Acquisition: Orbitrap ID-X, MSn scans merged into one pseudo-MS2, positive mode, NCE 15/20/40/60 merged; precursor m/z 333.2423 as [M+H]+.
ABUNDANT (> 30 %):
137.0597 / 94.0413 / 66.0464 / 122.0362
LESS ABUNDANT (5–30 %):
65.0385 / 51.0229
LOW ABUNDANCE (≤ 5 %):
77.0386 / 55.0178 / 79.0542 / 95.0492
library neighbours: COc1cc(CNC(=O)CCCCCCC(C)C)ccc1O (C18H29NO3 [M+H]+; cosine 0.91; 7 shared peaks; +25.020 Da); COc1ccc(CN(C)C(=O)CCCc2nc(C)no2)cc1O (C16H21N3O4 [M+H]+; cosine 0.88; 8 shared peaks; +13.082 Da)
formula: C21H32O3
class: Benzenoids / Phenols
np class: Polyketides / Aromatic polyketides / Catechols with side chains
smiles: CCCCCCCCCC=CC(=O)CCc1ccc(O)c(OC)c1
name: 10-Shogaol
main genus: Zingiber
